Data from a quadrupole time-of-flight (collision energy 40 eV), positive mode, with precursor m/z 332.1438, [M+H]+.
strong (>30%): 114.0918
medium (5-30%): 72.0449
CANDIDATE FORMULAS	C17H21N3O2S (+3.2 ppm), C13H21N3O7 (-4.3 ppm), C12H27FNO4PS (-5.2 ppm), C12H26ClNO7 (-9.8 ppm); 54 CHNOPSFCl formulas within 10 ppm
FORMULA	C17H21N3O2S
FRAGMENTS	114.0918 C6H12NO+; 72.0449 C3H6NO+
SMILES	Cc1c(-c2ccccc2)[nH]c(SCCCC(=O)N(C)C)nc1=O
NAME	N,N-dimethyl-4-[(5-methyl-4-oxo-6-phenyl-1,4-dihydropyrimidin-2-yl)sulfanyl]butanamide
